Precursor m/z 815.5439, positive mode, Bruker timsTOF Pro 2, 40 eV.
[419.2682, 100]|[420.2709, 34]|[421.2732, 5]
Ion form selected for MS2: [2M+Na]+
Elemental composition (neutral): C25H36N2O2
